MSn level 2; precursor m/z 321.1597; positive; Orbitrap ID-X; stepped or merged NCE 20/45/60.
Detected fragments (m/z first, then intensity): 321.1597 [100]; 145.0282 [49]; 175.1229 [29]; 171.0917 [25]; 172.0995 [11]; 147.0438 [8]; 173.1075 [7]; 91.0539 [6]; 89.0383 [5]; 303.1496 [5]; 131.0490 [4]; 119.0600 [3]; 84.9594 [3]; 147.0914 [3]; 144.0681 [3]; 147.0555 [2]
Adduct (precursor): [M+H]+. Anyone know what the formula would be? C20H20N2O2. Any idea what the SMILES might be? O=C(Nc1ccccc1N1CCCCC1)c1cc2ccccc2o1.
